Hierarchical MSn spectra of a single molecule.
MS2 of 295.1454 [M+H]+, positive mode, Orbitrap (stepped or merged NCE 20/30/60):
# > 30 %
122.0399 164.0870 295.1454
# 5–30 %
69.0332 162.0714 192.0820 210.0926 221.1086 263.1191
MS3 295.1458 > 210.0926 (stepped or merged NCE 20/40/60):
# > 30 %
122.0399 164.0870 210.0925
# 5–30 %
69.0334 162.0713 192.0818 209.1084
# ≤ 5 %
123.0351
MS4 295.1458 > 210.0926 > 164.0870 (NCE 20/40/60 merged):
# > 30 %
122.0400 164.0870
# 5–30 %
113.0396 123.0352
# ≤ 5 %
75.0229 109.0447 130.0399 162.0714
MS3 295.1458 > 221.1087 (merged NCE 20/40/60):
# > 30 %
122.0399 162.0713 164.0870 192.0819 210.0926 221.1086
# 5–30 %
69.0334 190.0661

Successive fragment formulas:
C15H20FN2O3+ -(C3H6O2)-> C12H14FN2O+
{"formula": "C15H19FN2O3", "smiles": "COC(=O)CCNC(=O)C1CCN(c2ccccc2F)C1"}
